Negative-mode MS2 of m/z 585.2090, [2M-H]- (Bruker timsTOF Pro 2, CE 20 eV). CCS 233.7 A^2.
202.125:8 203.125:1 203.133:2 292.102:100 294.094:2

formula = C15H19NO3S
fragments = 292.102 C15H18NO3S-; 202.125 C13H16NO-
smiles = CC(C)(C)c1ccc(C(=O)N2CSCC2C(=O)O)cc1
name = 3-(4-tert-butylbenzoyl)-1,3-thiazolidine-4-carboxylic acid
